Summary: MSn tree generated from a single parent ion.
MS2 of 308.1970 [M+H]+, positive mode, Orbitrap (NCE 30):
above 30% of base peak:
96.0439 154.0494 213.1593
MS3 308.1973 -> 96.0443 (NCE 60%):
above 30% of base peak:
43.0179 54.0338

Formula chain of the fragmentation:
C16H26N3O3+ -(C11H20N2O2)-> C5H6NO+
Q: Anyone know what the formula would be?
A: C16H25N3O3
Q: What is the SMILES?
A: n1cc(C)oc1COCC(=O)N1CCC2(CCCN2C)CC1
